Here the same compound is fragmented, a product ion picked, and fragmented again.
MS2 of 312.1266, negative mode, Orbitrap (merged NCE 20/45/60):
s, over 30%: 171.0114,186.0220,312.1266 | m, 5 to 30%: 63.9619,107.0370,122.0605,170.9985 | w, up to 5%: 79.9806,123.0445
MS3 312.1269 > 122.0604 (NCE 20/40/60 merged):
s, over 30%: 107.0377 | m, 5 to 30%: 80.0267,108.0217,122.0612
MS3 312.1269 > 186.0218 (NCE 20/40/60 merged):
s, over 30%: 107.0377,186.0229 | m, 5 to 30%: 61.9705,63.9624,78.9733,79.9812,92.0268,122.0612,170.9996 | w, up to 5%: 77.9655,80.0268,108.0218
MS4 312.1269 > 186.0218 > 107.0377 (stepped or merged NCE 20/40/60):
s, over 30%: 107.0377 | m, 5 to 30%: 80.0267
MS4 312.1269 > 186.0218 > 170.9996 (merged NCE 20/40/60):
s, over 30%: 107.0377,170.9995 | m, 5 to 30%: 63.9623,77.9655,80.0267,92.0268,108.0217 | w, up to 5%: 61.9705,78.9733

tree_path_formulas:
C15H22NO4S- -(C8H14O)-> C7H8NO3S- -(CH3)-> C6H5NO3S-
Ion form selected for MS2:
[M-H]-
Which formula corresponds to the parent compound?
C15H23NO4S
Proposed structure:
COc1cccc(S(=O)(=O)NCC(O)C2CCCCC2)c1
